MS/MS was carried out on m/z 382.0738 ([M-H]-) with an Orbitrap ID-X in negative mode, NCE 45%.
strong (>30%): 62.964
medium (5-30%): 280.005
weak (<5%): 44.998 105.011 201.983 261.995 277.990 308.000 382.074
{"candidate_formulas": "C17H19Cl2N3O3 (+1.9 ppm), C24H17NS2 (+2.2 ppm), C15H24Cl2NO4P (-2.4 ppm), C12H18FN3O8S (+3.2 ppm), C22H14N3O2P (-3.4 ppm); 83 CHNOPSFCl formulas within 5 ppm", "formula": "C15H24Cl2NO4P", "class": "Benzene and substituted derivatives / Halobenzenes", "smiles": "CCOC(OCC)P(=O)(O)CCCNCc1ccc(Cl)c(Cl)c1"}
